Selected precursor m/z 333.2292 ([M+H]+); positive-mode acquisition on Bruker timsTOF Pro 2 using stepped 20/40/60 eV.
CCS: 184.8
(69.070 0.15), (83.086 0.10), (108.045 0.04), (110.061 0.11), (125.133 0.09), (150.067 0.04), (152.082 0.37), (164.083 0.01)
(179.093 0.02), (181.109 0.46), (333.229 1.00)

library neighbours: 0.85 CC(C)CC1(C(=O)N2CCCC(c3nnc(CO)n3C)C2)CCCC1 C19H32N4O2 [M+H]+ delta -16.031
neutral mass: 332.2212
candidate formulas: C18H28N4O2 (+2.1 ppm), C18H36OS2 (+3.5 ppm), C15H32N4O2S (-8.0 ppm); 14 CHNOPSFCl formulas within 10 ppm
formula: C18H28N4O2
fragments: 181.109 C8H13N4O+; 152.082 C7H10N3O+; 110.061 C6H8NO+; 83.086 C6H11+; 69.070 C5H9+
rdbe: 7
smiles: CC1CC(C(=O)N2CCC(c3cc(O)nc(N)n3)C2)CC(C)(C)C1
